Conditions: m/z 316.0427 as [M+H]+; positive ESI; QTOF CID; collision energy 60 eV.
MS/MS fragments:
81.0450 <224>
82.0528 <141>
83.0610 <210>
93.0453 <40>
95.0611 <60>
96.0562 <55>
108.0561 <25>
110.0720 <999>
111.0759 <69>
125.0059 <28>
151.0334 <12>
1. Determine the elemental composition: C11H13N3O4S2
2. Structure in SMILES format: Cc1cc(S(=O)(=O)N(C)c2ccn(C)n2)sc1C(=O)O
